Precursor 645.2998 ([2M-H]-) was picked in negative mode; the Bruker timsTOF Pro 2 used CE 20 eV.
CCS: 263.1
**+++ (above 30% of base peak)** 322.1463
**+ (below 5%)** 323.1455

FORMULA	C17H22FNO4
